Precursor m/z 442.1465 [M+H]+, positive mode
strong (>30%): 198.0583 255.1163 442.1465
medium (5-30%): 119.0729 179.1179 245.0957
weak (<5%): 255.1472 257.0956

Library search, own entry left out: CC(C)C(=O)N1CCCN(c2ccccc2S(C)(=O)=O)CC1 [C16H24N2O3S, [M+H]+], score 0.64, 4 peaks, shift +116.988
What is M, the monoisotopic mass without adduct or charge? 441.1392
Which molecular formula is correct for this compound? C19H27N3O5S2
Note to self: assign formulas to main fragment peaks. 255.1163 C12H19N2O2S+; 245.0957 C10H17N2O3S+; 198.0583 C9H12NO2S+; 179.1179 C10H15N2O+; 119.0729 C8H9N+
Loss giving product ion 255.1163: C7H9NO3S
Resolved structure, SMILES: CN(CCOc1ccc(NS(C)(=O)=O)cc1)CCc1ccc(NS(C)(=O)=O)cc1
Proposed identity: Dofetilide
Instrument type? Orbitrap ID-X
Which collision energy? NCE 20%
